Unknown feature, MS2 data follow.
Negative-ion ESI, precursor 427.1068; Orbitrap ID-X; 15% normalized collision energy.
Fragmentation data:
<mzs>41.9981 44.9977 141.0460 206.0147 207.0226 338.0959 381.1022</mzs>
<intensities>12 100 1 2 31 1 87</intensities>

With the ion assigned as [M+HCOO]-, the free molecule has mass 427.1068 - 44.9982 = 382.1086.
Accurate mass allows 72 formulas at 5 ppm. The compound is C19H18N4O3S (-3.6 ppm, 13 rings plus double bonds).
Main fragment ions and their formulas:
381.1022 C19H17N4O3S-, loss of formic acid from the adduct (CH2O2)
207.0226 C9H7N2O2S-, loss of C11H12N2O3
41.9981 CNO-, loss of C19H19N3O4S; cyanate
What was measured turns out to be c1ccc2c(c1)C(C(N)=O)CCN2S(=O)(=O)c1cnn(-c2ccccc2)c1, i.e. C19H18N4O3S.
